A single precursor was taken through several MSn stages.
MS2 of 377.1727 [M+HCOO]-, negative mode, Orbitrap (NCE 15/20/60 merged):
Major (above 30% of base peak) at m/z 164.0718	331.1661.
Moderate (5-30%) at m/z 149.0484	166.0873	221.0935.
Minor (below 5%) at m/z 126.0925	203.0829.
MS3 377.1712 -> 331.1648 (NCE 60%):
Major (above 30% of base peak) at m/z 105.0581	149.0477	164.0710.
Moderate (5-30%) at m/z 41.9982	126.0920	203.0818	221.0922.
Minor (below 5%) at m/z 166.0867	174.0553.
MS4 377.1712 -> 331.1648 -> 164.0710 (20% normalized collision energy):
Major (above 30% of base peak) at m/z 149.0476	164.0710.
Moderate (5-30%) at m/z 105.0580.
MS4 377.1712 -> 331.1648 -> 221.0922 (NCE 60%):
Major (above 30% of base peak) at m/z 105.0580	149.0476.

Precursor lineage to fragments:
C19H25N2O6- -(CH2O2)-> C18H23N2O4- -(C9H13NO2)-> C9H10NO2-
C19H25N2O6- -(CH2O2)-> C18H23N2O4- -(C7H10O)-> C11H13N2O3-
1. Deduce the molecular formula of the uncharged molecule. C18H24N2O4
2. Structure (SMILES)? C1CCCC(C(=O)NCC(=O)Nc2ccc(C(=O)OC)cc2C)C1
